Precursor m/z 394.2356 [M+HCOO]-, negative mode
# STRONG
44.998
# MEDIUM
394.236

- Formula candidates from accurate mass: C12H31N9OS (+0.5 ppm), C17H36NO4P (-2.3 ppm), C19H31N3O3 (+2.4 ppm), C17H33F2N3S (+3.1 ppm); 8 CHNOPSFCl formulas within 5 ppm
- what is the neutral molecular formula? C19H31N3O3
- SMILES: N(CC(C)(C)C1=CCOCC1)C(=O)NC1CCN(C(=O)C2CC2)CC1
- Instrument: Orbitrap ID-X
- Energy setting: 15% (normalized)
